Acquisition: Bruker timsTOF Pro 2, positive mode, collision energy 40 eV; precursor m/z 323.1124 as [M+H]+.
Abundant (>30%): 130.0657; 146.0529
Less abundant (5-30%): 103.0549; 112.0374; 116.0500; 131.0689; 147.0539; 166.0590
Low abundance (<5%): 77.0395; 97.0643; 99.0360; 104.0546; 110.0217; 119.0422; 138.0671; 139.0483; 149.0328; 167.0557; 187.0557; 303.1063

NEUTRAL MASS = 322.1041
PRECURSOR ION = C15H14F3N4O+
FRAGMENTS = 166.0590 C5H7F3N3+; 149.0328 C5H4F3N2+; 146.0529 C5H6F2N3+; 130.0657 C9H8N+; 116.0500 C8H6N+
FORMULA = C15H13F3N4O
RDBE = 10
GROUPS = amide, nitrile, benzene ring, pyrazole, trifluoromethyl
SMILES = Cn1ncc(NC(=O)CCc2ccc(C#N)cc2)c1C(F)(F)F
NAME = 3-(4-cyanophenyl)-N-[1-methyl-5-(trifluoromethyl)-1H-pyrazol-4-yl]propanamide
